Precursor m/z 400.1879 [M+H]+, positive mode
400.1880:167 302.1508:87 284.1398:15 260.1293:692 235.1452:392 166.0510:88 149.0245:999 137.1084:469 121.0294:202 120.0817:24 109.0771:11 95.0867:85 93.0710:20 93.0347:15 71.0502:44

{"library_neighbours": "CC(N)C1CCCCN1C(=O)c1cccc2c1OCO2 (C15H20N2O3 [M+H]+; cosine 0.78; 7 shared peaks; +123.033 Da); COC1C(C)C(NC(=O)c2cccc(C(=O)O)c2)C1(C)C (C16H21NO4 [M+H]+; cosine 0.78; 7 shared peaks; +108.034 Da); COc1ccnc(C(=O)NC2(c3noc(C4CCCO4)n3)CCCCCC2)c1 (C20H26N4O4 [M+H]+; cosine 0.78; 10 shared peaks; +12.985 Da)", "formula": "C21H25N3O5", "smiles": "O=C(O)c1cccc(C(=O)NC2(c3noc(C4CCCO4)n3)CCCCCC2)c1", "instrument": "Bruker timsTOF Pro 2", "collision_energy": "20/40/60 eV combined", "ccs": "198.6"}
